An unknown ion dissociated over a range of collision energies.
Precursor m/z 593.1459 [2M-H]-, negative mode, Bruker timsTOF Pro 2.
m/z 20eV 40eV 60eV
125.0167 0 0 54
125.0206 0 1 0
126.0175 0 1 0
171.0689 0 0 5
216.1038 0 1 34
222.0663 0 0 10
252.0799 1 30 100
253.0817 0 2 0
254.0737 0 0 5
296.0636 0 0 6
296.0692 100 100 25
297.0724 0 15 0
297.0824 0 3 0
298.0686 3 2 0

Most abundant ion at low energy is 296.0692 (C14H15ClNO4-); at high energy it is 252.0799 (C13H15ClNO2-).
Question: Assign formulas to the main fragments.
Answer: 296.0692 C14H15ClNO4-; 252.0799 C13H15ClNO2-; 216.1038 C13H14NO2-; 125.0167 C7H6Cl-
Question: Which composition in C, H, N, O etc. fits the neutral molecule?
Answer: C14H16ClNO4
Question: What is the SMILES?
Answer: Cc1cc(C(=O)NC2(C(=O)O)CCOCC2)ccc1Cl
